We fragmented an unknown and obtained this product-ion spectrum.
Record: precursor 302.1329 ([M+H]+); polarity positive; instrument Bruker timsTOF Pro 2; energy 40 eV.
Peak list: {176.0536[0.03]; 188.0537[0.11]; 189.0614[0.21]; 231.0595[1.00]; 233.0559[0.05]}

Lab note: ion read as [M+H]+, so M = 302.1329 - 1.0073 = 301.1256 Da.
Note: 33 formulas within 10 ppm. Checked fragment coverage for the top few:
C8H21ClFN7S +1.5 ppm, 74%
C10H18F3N3O4 +2.3 ppm, 97%
C16H19N3OS +2.5 ppm, 97%
Explained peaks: C16H19N3OS ties C10H18F3N3O4. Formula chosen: C16H19N3OS (+2.5 ppm, RDBE 9).
Taking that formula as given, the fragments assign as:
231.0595 C12H11N2OS+, loss of pyrrolidine (C4H9N)
189.0614 C11H11NS+, loss of C5H9N2O
188.0537 C11H10NS+, loss of C5H10N2O
176.0536 C10H10NS+, loss of C6H10N2O
Fragment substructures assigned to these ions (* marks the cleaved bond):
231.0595 *C(=O)NCc1sc(-c2ccccc2)nc1C
189.0614 *Cc1sc(-c2ccccc2)nc1C
188.0537 *Cc1sc(-c2ccccc2)nc1C
176.0536 *c1sc(-c2ccccc2)nc1C
Formula C16H19N3OS - structure Cc1nc(-c2ccccc2)sc1CNC(=O)N1CCCC1.
